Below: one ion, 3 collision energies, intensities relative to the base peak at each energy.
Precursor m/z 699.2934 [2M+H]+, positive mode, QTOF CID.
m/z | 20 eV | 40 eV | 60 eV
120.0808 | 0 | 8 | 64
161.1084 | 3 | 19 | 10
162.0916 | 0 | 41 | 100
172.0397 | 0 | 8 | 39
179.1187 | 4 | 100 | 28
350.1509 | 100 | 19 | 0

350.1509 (C20H20N3O3+) is most intense at low collision energy but is overtaken by 162.0916 (C10H12NO+) at high collision energy.
{"fragments": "350.1509 C20H20N3O3+, 179.1187 C10H15N2O+, 172.0397 C10H6NO2+, 162.0916 C10H12NO+, 161.1084 C10H13N2+, 120.0808 C8H10N+", "formula": "C20H19N3O3", "smiles": "CC(=O)NCC(NC(=O)c1c[nH]c(=O)c2ccccc12)c1ccccc1"}
